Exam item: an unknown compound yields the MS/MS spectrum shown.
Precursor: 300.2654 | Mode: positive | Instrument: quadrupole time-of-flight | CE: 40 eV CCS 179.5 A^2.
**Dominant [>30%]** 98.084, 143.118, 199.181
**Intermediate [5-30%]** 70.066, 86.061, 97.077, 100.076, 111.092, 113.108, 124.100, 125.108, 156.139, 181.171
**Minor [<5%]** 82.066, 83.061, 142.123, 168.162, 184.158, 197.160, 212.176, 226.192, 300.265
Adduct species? [M+H]+. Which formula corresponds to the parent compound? C16H33N3O2. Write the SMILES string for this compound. CCC(C)NC(=O)CN1CCN(CC(O)C(C)(C)C)CC1.
